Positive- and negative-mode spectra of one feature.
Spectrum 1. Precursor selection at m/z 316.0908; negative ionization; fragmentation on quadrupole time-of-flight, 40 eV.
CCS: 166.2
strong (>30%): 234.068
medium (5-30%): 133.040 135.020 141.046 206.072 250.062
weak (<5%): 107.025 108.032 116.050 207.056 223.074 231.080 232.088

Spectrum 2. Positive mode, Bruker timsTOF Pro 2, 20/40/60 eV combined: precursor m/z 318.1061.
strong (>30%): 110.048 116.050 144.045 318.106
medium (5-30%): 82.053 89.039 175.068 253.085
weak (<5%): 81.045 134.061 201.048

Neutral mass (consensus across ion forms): 317.0981 from 316.0908 as [M-H]-, 317.0988 from 318.1061 as [M+H]+
FORMULA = C16H13F2N3O2
FRAGMENTS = from the [M+H]+ precursor, 253.085 C14H11N3O2+, 175.068 C7H9F2N2O+, 110.048 C5H6N2O+, 82.053 C4H6N2+
SMILES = O=C(Nc1cccnc1OCC(F)F)c1cccc2cc[nH]c12
